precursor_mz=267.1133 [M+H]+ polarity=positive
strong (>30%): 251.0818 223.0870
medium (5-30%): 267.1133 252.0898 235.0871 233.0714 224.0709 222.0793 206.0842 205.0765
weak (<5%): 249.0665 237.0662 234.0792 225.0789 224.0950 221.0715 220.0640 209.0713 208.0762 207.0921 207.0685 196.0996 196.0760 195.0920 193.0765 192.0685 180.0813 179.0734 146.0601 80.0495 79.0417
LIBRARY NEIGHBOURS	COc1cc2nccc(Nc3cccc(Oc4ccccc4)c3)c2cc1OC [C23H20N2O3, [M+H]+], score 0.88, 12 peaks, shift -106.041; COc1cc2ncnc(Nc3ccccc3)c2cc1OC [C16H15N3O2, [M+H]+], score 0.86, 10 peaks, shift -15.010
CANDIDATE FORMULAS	C8H16ClFN6O (+0.8 ppm), C16H14N2O2 (+1.9 ppm), C13H15FN2O3 (-2.4 ppm), C13H18ClF3 (+4.2 ppm), C8H18N4O4S (+4.3 ppm); 11 CHNOPSFCl formulas within 5 ppm
FORMULA	C16H14N2O2
FRAGMENTS	251.0818 C15H11N2O2+; 235.0871 C15H11N2O+; 233.0714 C15H9N2O+; 223.0870 C14H11N2O+; 205.0765 C14H9N2+
CLASS	Benzenoids / Benzene and substituted derivatives
GROUPS	methoxy; nitrile; benzene ring; pyridine
SMILES	COc1ccc(C=C(C#N)c2cccnc2)cc1OC
INSTRUMENT	Orbitrap ID-X
COLLISION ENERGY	45% (normalized)
